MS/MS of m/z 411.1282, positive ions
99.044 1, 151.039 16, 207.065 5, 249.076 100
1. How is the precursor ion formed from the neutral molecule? [M+H]+
2. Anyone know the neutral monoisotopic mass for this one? 410.1213
3. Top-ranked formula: C19H22O10
4. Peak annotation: 249.076 C13H13O5+; 207.065 C11H11O4+; 151.039 C8H7O3+
5. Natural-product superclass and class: Polyketides > Cyclic polyketides > 2-pyrone derivatives
6. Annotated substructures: phenol, alcohol, methoxy, glycoside, benzene ring
7. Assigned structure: O1C(CO)C(O)C(O)C(O)C1Oc1cc(O)cc(C)c1-c1cc(OC)cc(=O)o1
8. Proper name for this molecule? Aloenin
9. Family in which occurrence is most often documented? Asphodelaceae
10. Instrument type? Orbitrap ID-X
11. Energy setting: NCE 30%
